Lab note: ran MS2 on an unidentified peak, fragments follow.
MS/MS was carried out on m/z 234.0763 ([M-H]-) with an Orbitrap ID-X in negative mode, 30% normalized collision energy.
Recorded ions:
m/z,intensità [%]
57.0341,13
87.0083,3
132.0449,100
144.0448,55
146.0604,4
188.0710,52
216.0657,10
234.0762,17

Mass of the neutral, [M-H]- basis: 234.0763 + 1.0073 = 235.0836 Da
5 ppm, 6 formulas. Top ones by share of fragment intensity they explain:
C6H14N5O3P +0.6 ppm, 72%
C10H15F2NOS -2.8 ppm, 11%
C12H13NO4 -3.7 ppm, 100%
C12H13NO4 accounts for the largest share of fragment intensity and is selected (-3.7 ppm, RDBE 7).
So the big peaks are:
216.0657 C12H10NO3-, loss of water (H2O)
188.0710 C11H10NO2-, loss of formic acid (or H2O + CO) (CH2O2)
146.0604 C9H8NO-, loss of C3H4O3
144.0448 C9H6NO-, loss of C3H6O3
132.0449 C8H6NO-, loss of C4H6O3
57.0341 C3H5O-, loss of C9H7NO3
Annotated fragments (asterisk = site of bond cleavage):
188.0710 *C(C)(O)CN1Cc2ccccc2C1=O
146.0604 *CN1Cc2ccccc2C1=O
144.0448 *CN1Cc2ccccc2C1=O
132.0449 *N1Cc2ccccc2C1=O
It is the C12H13NO4 compound drawn as O=C(O)C(C)(O)CN1Cc2ccccc2C1=O.
